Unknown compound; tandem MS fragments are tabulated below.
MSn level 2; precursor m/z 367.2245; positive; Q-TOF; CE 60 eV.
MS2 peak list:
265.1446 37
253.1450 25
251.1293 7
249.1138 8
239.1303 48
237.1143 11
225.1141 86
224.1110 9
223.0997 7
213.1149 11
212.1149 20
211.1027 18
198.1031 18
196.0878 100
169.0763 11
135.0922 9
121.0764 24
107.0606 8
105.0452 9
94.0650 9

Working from [M+H]+: M = 367.2245 - 1.0073 = 366.2172 Da.
The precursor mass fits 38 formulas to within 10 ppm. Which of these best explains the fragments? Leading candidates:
C17H35FN2OS2 -0.7 ppm, 55%
C20H26N6O +1.1 ppm, 90%
C19H30N2O5 +4.8 ppm, 63%
C17H32F2N2O2S +5.4 ppm, 57%
Formula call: C20H26N6O | +1.1 ppm | RDBE 11
Fragment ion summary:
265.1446 C16H17N4+, loss of C4H10N2O
253.1450 C15H17N4+, loss of C5H10N2O
239.1303 C14H15N4+, loss of C6H12N2O
237.1143 C14H13N4+, loss of C6H14N2O
225.1141 C13H13N4+, loss of C7H14N2O
213.1149 C12H13N4+, loss of C8H14N2O
198.1031 C12H12N3+, loss of C8H15N3O
196.0878 C12H10N3+, loss of C8H17N3O
121.0764 C7H9N2+, loss of C13H18N4O
Spectrum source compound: CNC(=O)CN1CCCN(c2nc(-c3cccnc3)nc3c2CCC3)CC1, C20H26N6O.
